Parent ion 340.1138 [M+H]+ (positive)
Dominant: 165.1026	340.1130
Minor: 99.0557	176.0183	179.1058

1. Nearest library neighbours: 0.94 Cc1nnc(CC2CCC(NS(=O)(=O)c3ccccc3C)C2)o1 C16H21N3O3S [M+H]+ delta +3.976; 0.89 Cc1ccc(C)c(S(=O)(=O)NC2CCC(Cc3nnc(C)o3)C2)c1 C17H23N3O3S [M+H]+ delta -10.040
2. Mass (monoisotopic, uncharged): 339.1053
3. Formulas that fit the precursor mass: C11H21ClF3NO5 (+1.4 ppm), C16H22NO3PS (+2.1 ppm), C15H18FN3O3S (+3.6 ppm), C15H18F5NS (-4.4 ppm), C18H14F5N (+5.6 ppm); 74 CHNOPSFCl formulas within 10 ppm
4. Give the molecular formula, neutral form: C15H18FN3O3S
5. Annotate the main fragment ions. 165.1026 C9H13N2O+; 99.0557 C4H7N2O+
6. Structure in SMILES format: C1CC(Cc2nnc(C)o2)CC1NS(=O)(=O)c1ccccc1F
7. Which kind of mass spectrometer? Bruker timsTOF Pro 2
8. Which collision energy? 20 eV
